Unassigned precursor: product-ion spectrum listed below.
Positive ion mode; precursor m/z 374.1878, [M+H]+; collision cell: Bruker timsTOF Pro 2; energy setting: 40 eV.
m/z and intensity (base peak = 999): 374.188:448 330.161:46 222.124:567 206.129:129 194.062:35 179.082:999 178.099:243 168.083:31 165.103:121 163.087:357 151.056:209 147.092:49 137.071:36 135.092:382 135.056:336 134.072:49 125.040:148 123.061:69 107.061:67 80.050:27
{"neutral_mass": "373.1802", "precursor_ion": "C20H25FN3O3+", "fragments": "222.124 C11H16N3O2+; 151.056 C9H8FO+; 125.040 C7H6FO+", "formula": "C20H24FN3O3", "rdbe": "10", "groups": "amide, benzene ring, pyrazole, aryl fluoride", "smiles": "CCn1nc2c(c1C(=O)N1CCOc3ccc(F)cc3C1)CC(C)OC2C"}
